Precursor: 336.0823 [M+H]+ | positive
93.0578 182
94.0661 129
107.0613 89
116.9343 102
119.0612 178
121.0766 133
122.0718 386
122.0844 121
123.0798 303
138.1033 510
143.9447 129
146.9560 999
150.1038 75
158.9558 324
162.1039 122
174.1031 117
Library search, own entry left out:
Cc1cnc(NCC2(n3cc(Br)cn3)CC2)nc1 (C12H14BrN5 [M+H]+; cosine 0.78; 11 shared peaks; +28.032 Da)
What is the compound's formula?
C14H18BrN5
Structure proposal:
CC(C)c1nccc(NCC2(n3cc(Br)cn3)CC2)n1
MS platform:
Bruker timsTOF Pro 2
Which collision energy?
60 eV
CCS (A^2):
175.8
